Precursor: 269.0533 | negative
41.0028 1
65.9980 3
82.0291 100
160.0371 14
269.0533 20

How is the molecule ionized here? [M-H]-. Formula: C12H9F3N2O2. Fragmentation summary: 82.0291 C4H4NO-, 65.9980 C3NO-. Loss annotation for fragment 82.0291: C8H4F3NO. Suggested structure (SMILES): Cc1oncc1C(=O)Nc1ccc(C(F)(F)F)cc1. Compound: leflunomide. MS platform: Orbitrap ID-X. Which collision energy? NCE 20%.
